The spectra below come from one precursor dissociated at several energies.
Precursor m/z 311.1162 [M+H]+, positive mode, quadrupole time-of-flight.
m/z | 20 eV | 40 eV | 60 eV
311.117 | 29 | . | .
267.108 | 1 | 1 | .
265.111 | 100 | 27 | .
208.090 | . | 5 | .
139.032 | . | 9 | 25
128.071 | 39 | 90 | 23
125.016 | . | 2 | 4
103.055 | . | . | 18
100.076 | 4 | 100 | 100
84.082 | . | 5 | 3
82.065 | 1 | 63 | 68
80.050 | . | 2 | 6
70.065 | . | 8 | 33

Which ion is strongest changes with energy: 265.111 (C14H18ClN2O+) at the low end, 100.076 (C5H10NO+) at the high end.
1. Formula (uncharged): C15H19ClN2O3
2. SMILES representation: O=C(CN1CCCC1C(=O)O)NCCc1ccc(Cl)cc1
